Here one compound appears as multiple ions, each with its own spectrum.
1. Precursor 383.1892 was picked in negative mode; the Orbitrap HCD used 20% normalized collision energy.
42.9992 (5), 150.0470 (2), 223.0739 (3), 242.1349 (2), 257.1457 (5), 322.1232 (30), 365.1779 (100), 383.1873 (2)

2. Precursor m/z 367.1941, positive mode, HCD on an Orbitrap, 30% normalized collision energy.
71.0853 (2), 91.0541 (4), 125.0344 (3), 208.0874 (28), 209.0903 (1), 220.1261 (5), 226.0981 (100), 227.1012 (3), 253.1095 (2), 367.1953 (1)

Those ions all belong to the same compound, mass 384.1965 from 383.1892 as [M-H]-, 384.1974 from 367.1941 as [M+H-H2O]+.
Q: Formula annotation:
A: C19H25BN4O4
Q: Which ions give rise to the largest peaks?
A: from the [M-H]- precursor, 365.1779 C19H22BN4O3-; 257.1457 C14H18BN2O2-; 42.9992 BO2-
Q: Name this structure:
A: Bortezomib
Q: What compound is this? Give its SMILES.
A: CC(C)CC(NC(=O)C(Cc1ccccc1)NC(=O)c1cnccn1)B(O)O
